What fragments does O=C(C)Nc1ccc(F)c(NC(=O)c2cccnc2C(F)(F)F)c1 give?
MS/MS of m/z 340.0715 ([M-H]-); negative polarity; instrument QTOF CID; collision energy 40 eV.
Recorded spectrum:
m/z | I
132.0333 | 3
146.0223 | 100
151.0313 | 84
175.0506 | 8
193.0413 | 62
278.0541 | 24
300.0594 | 3
320.0645 | 12
CCS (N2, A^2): 174.0
